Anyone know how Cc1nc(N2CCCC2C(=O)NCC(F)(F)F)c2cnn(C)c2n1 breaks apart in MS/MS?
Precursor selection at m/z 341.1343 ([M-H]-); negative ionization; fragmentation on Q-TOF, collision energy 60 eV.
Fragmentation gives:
65.0158	7
68.9968	11	CF3-
79.0315	14
90.0104	45
91.0305	14	C5H3N2-
103.9954	7	C3F2NO-
105.0458	6	C6H5N2-
106.0297	7	C6H4NO-
121.0514	10
131.0357	9	C6H3N4-
146.0601	33
147.0650	26
158.0466	8	C7H4N5-
161.0831	100	C8H9N4-
162.0795	50
172.0622	23	C8H6N5-
186.0788	18	C9H8N5-
188.0943	43	C9H10N5-
214.1098	6	C11H12N5-
216.1253	7	C11H14N5-
